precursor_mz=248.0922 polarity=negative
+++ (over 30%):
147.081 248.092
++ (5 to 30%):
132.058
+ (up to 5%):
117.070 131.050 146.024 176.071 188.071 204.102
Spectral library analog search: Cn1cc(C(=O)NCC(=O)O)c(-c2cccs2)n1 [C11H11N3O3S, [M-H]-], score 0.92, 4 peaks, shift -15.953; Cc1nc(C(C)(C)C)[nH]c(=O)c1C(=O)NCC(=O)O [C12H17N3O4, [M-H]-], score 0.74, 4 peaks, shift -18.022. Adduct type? [M-H]-. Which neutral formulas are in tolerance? C8H16ClN5O2 (+0.9 ppm), C7H16N5O3P (+1.6 ppm), C11H17F2NOS (-1.7 ppm), C13H15NO4 (-2.5 ppm), C8H15F4NO3 (+2.7 ppm); 6 CHNOPSFCl formulas within 5 ppm. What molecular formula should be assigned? C13H15NO4. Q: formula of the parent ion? C13H14NO4-. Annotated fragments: 147.081 C10H11O-; 132.058 C9H8O-; 131.050 C9H7O-. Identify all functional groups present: carboxylic acid; lactam; methoxy; benzene ring. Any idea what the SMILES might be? COc1cccc(C2C(C(=O)O)CC(=O)N2C)c1. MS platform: Orbitrap ID-X. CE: NCE 20/30/60 merged.
